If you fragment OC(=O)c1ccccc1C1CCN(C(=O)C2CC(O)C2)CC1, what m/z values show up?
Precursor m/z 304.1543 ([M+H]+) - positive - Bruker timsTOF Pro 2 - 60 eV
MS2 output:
**LARGE** 128.0629 [C10H8+] 127.0540 [C10H7+] 115.0551 [C9H7+]
**MEDIUM** 153.0691 [C12H9+] 152.0623 [C12H8+] 143.0861 [C11H11+] 141.0702 [C11H9+] 130.0782 [C10H10+] 117.0705 [C9H9+] 91.0544 [C7H7+]
**SMALL** 143.0739 [C10H9N+] 142.0789 [C11H10+]
CCS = 173.2
